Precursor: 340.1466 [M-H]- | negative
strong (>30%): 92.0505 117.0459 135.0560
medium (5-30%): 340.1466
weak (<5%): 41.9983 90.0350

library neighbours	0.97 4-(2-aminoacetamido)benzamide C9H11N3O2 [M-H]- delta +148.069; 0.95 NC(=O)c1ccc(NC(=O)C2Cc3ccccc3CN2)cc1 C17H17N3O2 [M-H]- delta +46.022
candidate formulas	C19H20FN3O2 (-0.2 ppm), C11H21F6N3O2 (+0.2 ppm), C10H22F2N7O2P (-0.6 ppm), C14H29ClNO4P (+4.7 ppm); 23 CHNOPSFCl formulas within 5 ppm
formula	C19H20FN3O2
precursor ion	C19H19FN3O2-
diagnostic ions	41.9983 = cyanate
rdbe	11
smiles	NC(=O)c1ccc(NC(=O)N2CCCC2Cc2ccc(F)cc2)cc1
instrument	Orbitrap ID-X, MSn scans merged into one pseudo-MS2
collision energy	stepped or merged NCE 15/20/40/60
